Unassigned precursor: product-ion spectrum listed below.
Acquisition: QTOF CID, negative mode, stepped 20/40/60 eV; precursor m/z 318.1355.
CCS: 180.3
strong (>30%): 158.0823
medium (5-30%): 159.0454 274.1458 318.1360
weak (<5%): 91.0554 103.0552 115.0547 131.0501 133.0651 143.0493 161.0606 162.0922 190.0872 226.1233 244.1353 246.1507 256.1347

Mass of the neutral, [M-H]- basis: 318.1355 + 1.0073 = 319.1428 Da
For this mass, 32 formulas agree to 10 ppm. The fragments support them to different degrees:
C10H21N7O3S +0.4 ppm, 96%
C14H22FNO6 -1.1 ppm, 89%
C8H23FN5O5P +2.2 ppm, 98%
C17H21NO5 +2.5 ppm, 100%
Tie-break: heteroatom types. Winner C17H21NO5 (+2.5 ppm, RDBE 8); runner-up C8H23FN5O5P needs more element kinds.
Observed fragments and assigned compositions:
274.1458 C16H20NO3-, loss of carbon dioxide (CO2)
256.1347 C16H18NO2-, loss of CH2O3
244.1353 C15H18NO2-, loss of C2H2O3
159.0454 C10H7O2-, loss of C7H13NO3
158.0823 C7H12NO3-, loss of C10H8O2
131.0501 C9H7O-, loss of C8H13NO4
115.0547 C9H7-, loss of C8H13NO5
Cleaved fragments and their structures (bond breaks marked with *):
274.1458 *CN(C(=O)CC1OCc2ccccc21)C1CCOCC1
159.0454 *C(=O)CC1OCc2ccccc21
158.0823 *N(CC(=O)O)C1CCOCC1
131.0501 *CC1OCc2ccccc21
Spectrum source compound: O=C(O)CN(C(=O)CC1OCc2ccccc21)C1CCOCC1, C17H21NO5.
